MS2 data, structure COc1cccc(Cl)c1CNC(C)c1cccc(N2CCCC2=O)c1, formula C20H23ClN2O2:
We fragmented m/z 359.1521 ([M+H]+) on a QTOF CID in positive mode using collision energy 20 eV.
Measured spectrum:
LARGE (30-100%) | 155.0265 [C8H8ClO+]; 188.1077 [C12H14NO+]
MEDIUM (5-30%) | 172.0529 [C8H11ClNO+]; 359.1530 [C20H24ClN2O2+]
SMALL (0-5%) | 342.1256 [C20H21ClNO2+]
CCS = 184.5
